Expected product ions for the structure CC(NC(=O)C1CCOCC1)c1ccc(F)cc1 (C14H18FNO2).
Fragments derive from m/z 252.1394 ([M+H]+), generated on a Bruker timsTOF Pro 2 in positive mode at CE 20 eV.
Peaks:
HIGH (over 30%) at m/z 123.061.
MID (5 to 30%) at m/z 85.066 103.055 113.061 130.087.
LOW (up to 5%) at m/z 252.139.
